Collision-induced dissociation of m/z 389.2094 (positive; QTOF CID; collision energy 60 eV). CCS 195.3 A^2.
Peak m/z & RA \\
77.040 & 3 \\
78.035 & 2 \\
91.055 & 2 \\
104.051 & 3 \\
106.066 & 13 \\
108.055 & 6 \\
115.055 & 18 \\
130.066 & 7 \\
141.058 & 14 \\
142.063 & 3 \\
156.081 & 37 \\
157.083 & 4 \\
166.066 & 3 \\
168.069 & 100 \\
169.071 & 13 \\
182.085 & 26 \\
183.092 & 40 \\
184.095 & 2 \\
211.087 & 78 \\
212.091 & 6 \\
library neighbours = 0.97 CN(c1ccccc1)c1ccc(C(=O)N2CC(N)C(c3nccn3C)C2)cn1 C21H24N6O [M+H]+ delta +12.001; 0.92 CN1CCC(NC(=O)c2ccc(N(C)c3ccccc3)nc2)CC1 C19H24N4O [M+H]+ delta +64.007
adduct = [M+H]+
neutral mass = 388.2012
candidate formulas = C17H34ClFO6 (-1.7 ppm), C22H24N6O (+2.5 ppm), C27H26F2 (+4.8 ppm), C14H31F2N4O4P (-7.7 ppm), C15H31ClF2N4O3 (-8.1 ppm); 76 CHNOPSFCl formulas within 10 ppm
formula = C22H24N6O
diagnostic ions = 77.040 = phenyl
smiles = CN(c1ccccc1)c1ccc(C(=O)NC2CCN(c3cccnn3)CC2)cn1
